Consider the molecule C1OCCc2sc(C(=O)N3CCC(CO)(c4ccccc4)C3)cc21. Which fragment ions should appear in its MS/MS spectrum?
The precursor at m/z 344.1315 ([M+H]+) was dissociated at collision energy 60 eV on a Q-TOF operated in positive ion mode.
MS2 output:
| 137.006 | 100 | C7H5OS+
| 109.011 | 44 | C6H5S+
| 167.017 | 20 | C8H7O2S+
| 91.055 | 3 | C7H7+
